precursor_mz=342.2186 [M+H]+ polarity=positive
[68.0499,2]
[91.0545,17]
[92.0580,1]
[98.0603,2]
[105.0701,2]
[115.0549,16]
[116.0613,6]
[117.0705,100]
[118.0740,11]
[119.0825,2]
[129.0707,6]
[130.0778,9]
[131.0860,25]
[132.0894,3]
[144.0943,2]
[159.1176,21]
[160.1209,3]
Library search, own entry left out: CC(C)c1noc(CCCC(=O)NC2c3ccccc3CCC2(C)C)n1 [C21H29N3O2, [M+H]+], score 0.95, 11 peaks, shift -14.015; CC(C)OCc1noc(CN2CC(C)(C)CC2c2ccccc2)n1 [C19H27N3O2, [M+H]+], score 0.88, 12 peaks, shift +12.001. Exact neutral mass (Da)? 341.2103. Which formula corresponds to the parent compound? C20H27N3O2. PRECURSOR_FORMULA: C20H28N3O2+. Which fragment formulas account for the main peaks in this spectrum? 159.1176 C12H15+; 131.0860 C10H11+; 117.0705 C9H9+. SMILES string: Cc1noc(C)c1CN(C)C(=O)NC(C)c1ccc2c(c1)CCCC2. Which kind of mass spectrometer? Bruker timsTOF Pro 2. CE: 60 eV. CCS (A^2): 184.8.
